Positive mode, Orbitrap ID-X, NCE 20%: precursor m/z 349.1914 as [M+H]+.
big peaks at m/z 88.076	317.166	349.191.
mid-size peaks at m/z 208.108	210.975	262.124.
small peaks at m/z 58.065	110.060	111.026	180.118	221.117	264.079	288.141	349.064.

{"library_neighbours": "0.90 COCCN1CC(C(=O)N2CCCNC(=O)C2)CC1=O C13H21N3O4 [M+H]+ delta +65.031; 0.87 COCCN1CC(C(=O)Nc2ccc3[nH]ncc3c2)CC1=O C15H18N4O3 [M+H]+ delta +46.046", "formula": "C19H25FN2O3", "smiles": "COCCN1CC(C(=O)N2CCCC2Cc2cccc(F)c2)CC1=O"}
